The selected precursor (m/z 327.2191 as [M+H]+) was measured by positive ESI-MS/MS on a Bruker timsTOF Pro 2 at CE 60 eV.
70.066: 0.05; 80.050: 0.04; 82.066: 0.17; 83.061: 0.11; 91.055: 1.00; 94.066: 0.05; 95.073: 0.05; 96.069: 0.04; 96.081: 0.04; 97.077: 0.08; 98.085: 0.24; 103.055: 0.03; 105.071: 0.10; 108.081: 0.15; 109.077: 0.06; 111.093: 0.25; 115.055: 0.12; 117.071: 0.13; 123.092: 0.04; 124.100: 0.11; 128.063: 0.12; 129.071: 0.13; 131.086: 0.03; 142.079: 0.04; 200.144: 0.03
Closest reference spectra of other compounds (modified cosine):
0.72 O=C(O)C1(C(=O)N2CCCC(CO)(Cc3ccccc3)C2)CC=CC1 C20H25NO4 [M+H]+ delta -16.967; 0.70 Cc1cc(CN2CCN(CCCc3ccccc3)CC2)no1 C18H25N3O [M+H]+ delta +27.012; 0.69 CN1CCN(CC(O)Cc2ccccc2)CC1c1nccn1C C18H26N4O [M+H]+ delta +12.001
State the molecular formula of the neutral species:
C19H26N4O
List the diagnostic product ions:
91.055 = benzyl/tropylium
Canonical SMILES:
Cc1noc(C2CN(CCC3CC3c3ccccc3)CCN2C)n1
